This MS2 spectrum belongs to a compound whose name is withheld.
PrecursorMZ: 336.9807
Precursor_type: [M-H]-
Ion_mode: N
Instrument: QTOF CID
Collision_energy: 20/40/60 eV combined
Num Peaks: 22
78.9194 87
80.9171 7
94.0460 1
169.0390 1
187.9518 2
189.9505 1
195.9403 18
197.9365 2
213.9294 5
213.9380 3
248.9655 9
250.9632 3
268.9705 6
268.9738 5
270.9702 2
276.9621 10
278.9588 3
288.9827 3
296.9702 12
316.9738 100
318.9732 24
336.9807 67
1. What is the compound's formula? C11H10BrF3N2O2
2. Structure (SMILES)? CN(CC(F)F)C(=O)C(=O)Nc1cc(Br)ccc1F
